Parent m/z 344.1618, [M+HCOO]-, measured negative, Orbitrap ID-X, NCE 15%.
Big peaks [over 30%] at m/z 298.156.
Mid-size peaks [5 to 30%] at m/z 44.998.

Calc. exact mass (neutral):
299.1634
Which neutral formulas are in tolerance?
C17H21N3O2 (+0.7 ppm), C14H25ClF3N (+2.8 ppm), C12H22ClN7 (+3.6 ppm), C15H26NO3P (-4.8 ppm); 11 CHNOPSFCl formulas within 5 ppm
What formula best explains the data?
C17H21N3O2
Neutral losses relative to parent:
CH2O2 (formic acid from the adduct) to 298.156
Compound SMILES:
Cc1ncc(-c2ccc(NC(=O)CCC3CCNC3)cc2)o1
